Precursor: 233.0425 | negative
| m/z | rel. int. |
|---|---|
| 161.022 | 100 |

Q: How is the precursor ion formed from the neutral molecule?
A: [M-H]-
Q: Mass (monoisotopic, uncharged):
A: 234.0504
Q: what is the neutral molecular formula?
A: C10H9F3O3
Q: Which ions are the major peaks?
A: 161.022 C7H4F3O-
Q: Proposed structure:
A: CC(Oc1ccc(C(F)(F)F)cc1)C(=O)O
Q: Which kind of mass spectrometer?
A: Orbitrap ID-X
Q: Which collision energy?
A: NCE 20%
